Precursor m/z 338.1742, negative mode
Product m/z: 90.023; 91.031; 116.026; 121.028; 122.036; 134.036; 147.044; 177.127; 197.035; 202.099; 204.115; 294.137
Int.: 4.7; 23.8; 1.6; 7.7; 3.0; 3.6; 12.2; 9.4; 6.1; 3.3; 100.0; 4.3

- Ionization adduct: [M-H]-
- Formula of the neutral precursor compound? C17H21N7O
- What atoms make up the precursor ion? C17H20N7O-
- Which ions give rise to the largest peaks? 204.115 C11H14N3O-, 134.036 C6H4N3O-, 122.036 C5H4N3O-, 91.031 C5H3N2-, 90.023 C5H2N2-
- SMILES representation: Cn1nnc2cc(C(=O)Nc3cc(C4CCCCCC4)[nH]n3)cnc21
- Instrument: Bruker timsTOF Pro 2
- Which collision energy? 60 eV
- CCS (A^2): 192.5
